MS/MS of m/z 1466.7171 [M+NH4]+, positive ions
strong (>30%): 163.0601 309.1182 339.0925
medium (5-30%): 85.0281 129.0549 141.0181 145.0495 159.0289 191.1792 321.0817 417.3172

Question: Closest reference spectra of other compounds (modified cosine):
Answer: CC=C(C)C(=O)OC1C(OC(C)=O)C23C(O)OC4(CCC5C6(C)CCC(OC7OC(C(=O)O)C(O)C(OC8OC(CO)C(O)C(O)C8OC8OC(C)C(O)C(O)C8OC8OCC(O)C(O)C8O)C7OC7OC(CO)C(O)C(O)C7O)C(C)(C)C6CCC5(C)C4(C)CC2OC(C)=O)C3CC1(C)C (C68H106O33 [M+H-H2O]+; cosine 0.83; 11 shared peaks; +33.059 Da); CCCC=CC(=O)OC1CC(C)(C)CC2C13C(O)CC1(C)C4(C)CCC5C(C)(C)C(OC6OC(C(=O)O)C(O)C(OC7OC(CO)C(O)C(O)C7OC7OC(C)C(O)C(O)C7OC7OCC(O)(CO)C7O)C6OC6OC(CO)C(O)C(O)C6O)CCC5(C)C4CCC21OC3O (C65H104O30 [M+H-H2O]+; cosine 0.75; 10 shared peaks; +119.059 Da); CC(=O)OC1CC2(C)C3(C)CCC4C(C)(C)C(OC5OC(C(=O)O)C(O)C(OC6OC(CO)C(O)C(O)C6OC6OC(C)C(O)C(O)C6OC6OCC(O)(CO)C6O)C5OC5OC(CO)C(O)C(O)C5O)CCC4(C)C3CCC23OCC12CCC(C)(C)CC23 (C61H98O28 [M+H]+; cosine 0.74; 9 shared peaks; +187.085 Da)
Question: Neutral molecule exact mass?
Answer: 1448.6824
Question: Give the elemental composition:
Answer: C69H108O32
Question: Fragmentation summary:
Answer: 309.1182 C12H21O9+, 163.0601 C6H11O5+, 145.0495 C6H9O4+, 129.0549 C6H9O3+, 85.0281 C4H5O2+
Question: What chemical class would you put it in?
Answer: Prenol lipids / Terpene glycosides
Question: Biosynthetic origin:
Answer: Terpenoids; Triterpenoids
Question: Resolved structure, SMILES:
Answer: CC=C(C)C(=O)OC1C(OC(=O)C(C)=CC)C23C(O)CC4(C)C5(C)CCC6C(C)(C)C(OC7OC(C(=O)O)C(O)C(OC8OC(CO)C(O)C(O)C8OC8OC(C)C(O)C(O)C8OC8OCC(O)C(O)C8O)C7OC7OC(CO)C(O)C(O)C7O)CCC6(C)C5CCC4(OC2O)C3CC1(C)C
Question: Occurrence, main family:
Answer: Primulaceae
Question: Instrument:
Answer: Orbitrap ID-X
Question: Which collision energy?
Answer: NCE 20%
